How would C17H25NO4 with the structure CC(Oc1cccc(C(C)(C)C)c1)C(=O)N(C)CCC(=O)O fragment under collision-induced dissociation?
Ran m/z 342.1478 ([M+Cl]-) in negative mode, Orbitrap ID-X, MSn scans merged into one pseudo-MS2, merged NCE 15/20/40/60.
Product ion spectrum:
intense [>30%]	149.0971 [C10H13O-] 162.1285 [C11H16N-] 306.1704 [C17H24NO4-]
